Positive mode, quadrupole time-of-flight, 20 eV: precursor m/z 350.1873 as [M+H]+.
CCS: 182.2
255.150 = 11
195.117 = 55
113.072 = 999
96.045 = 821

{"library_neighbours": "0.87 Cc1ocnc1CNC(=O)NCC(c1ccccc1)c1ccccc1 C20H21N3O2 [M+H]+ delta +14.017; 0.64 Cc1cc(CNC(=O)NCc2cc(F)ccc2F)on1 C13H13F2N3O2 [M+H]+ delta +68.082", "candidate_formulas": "C18H24FN3O3 (-0.4 ppm), C21H23N3O2 (+2.9 ppm), C13H27N5O4S (+4.7 ppm), C16H24ClN7 (+5.3 ppm), C14H20FN9O (+7.3 ppm); 38 CHNOPSFCl formulas within 10 ppm", "formula": "C21H23N3O2", "groups": "urea, benzene ring", "smiles": "Cc1ocnc1CNC(=O)NC(C)C(c1ccccc1)c1ccccc1"}
